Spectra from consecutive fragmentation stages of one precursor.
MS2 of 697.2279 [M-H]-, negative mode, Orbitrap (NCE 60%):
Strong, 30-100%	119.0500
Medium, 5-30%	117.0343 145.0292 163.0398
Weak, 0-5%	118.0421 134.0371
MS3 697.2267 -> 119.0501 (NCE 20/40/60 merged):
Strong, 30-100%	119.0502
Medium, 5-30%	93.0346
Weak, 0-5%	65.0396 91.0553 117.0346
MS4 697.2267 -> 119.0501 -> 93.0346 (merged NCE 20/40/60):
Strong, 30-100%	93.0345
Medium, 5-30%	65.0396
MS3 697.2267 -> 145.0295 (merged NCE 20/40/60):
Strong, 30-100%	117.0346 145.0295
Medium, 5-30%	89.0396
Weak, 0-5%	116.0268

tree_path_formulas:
C39H37O12- -(C31H30O11)-> C8H7O- -(C2H2)-> C6H5O-
C39H37O12- -(C30H32O10)-> C9H5O2-
Which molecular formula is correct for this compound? C39H38O12. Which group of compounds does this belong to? Lignans, neolignans and related compounds. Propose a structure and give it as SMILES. COc1cc(C(O)C(COC(=O)C=Cc2ccc(O)cc2)Oc2c(OC)cc(C=CCOC(=O)C=Cc3ccc(O)cc3)cc2OC)ccc1O. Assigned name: Dadahol A. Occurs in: Artocarpus lacucha, Artocarpus dadah.
